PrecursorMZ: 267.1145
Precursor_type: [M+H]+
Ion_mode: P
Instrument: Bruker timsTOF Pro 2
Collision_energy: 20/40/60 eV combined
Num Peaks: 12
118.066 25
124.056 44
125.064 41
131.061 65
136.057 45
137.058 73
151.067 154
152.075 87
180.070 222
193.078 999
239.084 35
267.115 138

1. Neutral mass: 266.1067
2. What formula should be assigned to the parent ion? C13H16FN2O3+
3. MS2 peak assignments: 193.078 C10H10FN2O+; 180.070 C9H9FN2O+; 152.075 C8H9FN2+; 151.067 C8H8FN2+; 136.057 C8H7FN+
4. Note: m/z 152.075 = C8H9FN2+
5. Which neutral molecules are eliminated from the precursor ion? C3H6O2 (C3H6O2 (methyl acetate or propionic acid)) to 193.078
6. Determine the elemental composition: C13H15FN2O3
7. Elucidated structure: O=C(CNc1cc2c(cc1F)NC(=O)CC2)OCC
